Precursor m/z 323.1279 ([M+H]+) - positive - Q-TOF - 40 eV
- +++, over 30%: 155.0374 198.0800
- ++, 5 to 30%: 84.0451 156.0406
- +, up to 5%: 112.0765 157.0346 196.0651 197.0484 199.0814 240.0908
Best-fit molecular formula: C15H19ClN4O2. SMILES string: c1cnc(N2CCN(C(=O)CC3CCC(=O)N3)CC2)c(Cl)c1.
